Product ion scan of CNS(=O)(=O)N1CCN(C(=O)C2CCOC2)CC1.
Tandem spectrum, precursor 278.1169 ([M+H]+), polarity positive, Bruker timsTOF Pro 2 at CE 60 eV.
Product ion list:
- Abundant (over 30%): 87.092
- Less abundant (5 to 30%): 83.061, 85.077, 93.996
- Low abundance (up to 5%): 69.034, 84.069, 112.076, 149.039
Ion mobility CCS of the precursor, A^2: 154.9
